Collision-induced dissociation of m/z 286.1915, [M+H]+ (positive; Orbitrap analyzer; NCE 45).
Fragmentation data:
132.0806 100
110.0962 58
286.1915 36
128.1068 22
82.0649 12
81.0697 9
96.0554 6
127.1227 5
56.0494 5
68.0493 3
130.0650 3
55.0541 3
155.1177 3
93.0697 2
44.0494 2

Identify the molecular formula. C17H23N3O. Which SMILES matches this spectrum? O=C(NC1CN2CCC1CC2)C1CCNc2ccccc21.
